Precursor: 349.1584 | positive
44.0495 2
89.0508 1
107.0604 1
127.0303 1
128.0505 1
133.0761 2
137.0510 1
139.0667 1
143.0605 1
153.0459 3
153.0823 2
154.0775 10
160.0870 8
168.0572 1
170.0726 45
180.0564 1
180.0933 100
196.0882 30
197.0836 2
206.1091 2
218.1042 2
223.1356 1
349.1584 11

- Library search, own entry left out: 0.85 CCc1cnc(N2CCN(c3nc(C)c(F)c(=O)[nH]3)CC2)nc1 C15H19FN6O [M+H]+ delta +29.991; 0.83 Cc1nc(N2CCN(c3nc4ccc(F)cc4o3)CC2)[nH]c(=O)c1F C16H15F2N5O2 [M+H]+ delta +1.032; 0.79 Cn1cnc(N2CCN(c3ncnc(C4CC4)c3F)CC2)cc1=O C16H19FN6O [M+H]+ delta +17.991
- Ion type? [M+H]+
- Determine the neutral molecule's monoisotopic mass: 348.1510
- What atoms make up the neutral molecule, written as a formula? C16H18F2N6O
- Which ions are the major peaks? 196.0882 C9H11FN3O+, 180.0933 C9H11FN3+, 170.0726 C7H9FN3O+, 160.0870 C9H10N3+, 154.0775 C7H9FN3+
- SMILES: Cc1nc(N2CCN(c3ncnc(C4CC4)c3F)CC2)[nH]c(=O)c1F
- Instrument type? Orbitrap ID-X
- Which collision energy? 45% (normalized)
